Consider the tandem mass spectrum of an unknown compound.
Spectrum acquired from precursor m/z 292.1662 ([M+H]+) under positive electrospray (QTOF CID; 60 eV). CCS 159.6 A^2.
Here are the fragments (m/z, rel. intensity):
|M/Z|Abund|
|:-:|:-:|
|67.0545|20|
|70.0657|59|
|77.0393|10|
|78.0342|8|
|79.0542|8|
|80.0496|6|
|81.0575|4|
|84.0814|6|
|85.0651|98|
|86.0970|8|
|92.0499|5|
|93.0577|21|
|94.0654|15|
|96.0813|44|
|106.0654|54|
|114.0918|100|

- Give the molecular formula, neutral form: C15H21N3O3
- Any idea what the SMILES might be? c1ccncc1CCNC(=O)CN1CCCCC(O)C1=O
